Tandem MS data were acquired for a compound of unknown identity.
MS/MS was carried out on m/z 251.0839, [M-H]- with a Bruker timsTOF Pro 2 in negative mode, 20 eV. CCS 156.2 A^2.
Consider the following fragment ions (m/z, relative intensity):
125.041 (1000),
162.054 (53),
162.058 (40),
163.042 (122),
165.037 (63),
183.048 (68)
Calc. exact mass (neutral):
252.0910
Give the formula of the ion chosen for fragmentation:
C12H12FN2O3-
Major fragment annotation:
165.037 C9H6FO2-; 162.054 C9H8NO2-; 125.041 C7H6FO-
Label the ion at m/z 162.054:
C9H8NO2-
Anyone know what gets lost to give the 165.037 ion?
C3H6N2O
Composition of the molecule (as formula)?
C12H13FN2O3
RDBE:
7
Functional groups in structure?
amide; urea; benzene ring; aryl fluoride
Identity:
1-[2-(2-fluoro-5-methylphenoxy)acetyl]imidazolidin-2-one
Structure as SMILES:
Cc1ccc(F)c(OCC(=O)N2CCNC2=O)c1
